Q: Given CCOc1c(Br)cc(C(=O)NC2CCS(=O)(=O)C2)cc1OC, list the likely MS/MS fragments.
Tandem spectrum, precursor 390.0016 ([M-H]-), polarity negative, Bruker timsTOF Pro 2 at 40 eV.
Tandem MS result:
mz,intensity
63.9621,31
78.9193,100
78.9854,45
96.0467,3
271.9911,2
271.9970,3
298.0072,2
Collision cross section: 185.8
